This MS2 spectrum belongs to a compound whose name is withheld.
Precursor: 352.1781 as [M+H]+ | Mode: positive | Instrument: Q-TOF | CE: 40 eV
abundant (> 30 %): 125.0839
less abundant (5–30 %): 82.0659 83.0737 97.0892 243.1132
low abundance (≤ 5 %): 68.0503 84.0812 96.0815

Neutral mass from [M+H]+: 352.1781 - 1.0073 = 351.1708 Da.
Taking C19H21N5O2 from the 38 candidates at 10 ppm (+3.7 ppm error, RDBE 12).
Diagnostic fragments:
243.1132 C14H15N2O2+, loss of C5H7N3
97.0892 C6H11N+, loss of C13H11N4O2
83.0737 C5H9N+, loss of C14H13N4O2
82.0659 C5H8N+, loss of C14H14N4O2
68.0503 C4H6N+, loss of C15H16N4O2
Fragments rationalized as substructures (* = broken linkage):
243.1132 *CC1CCCN1C(=O)COc1ccccc1C#N
83.0737 *CC1CCCN1*
82.0659 *CC1CCCN1*
68.0503 *C1CCCN1*
Identified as N#Cc1ccccc1OCC(=O)N1CCCC1Cn1cc(C2CC2)nn1 (molecular formula C19H21N5O2).
